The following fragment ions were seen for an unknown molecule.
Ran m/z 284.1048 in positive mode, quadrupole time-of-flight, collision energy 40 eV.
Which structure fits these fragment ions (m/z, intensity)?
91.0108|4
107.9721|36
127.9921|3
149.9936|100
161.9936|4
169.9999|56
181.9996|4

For [M+H]+ the neutral molecule weighs 284.1048 - 1.0073 = 283.0975.
28 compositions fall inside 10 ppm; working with C10H16F3N3OS (+3.2 ppm; RDBE 3).
The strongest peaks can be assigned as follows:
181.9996 C4H3F3N3S+, loss of C6H14O
169.9999 C3H3F3N3S+, loss of C7H14O
161.9936 C4H2F2N3S+, loss of C6H15FO
149.9936 C3H2F2N3S+, loss of C7H15FO
Fragment-to-structure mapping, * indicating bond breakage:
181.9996 *C(*)Nc1nc(C(F)(F)F)ns1
169.9999 *Nc1nc(C(F)(F)F)ns1
All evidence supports C10H16F3N3OS with the connectivity CC(C)(C)CC(CO)Nc1nc(C(F)(F)F)ns1.
